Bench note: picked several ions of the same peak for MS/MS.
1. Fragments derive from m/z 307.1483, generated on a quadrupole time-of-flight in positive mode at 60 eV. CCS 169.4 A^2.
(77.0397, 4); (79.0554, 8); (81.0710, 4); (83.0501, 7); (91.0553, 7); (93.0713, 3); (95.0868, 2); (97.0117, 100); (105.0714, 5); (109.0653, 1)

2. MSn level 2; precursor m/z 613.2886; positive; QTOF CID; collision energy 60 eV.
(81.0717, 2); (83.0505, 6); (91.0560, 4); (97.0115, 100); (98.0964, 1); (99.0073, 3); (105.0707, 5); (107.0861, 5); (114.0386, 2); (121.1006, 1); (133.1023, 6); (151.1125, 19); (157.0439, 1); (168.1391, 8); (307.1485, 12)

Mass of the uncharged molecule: 306.1410 from 307.1483 as [M+H]+, 306.1407 from 613.2886 as [2M+H]+.
{"formula": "C16H22N2O2S", "fragments": "from the [M+H]+ precursor, 105.0714 C8H9+, 97.0117 C5H5S+, 91.0553 C7H7+, 83.0501 C5H7O+, 79.0554 C6H7+", "smiles": "O=C(NCc1cccs1)NC1C2CCOC2C12CCCC2", "name": "3-{4-oxaspiro[bicyclo[3.2.0]heptane-6,1'-cyclopentan]-7-yl}-1-[(thiophen-2-yl)methyl]urea"}
